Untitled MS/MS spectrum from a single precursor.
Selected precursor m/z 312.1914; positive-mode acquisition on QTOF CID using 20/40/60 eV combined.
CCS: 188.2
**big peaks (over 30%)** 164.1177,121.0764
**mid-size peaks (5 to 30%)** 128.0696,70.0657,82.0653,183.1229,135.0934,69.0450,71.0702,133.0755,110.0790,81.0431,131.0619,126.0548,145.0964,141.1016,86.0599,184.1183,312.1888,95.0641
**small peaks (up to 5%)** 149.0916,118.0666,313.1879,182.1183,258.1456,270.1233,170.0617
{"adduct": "[M+H]+", "formula": "C15H25N3O4", "smiles": "CC(=O)NC(C)C(=O)NC1CC(N(CC(=O)O)CC2CC2)C1"}
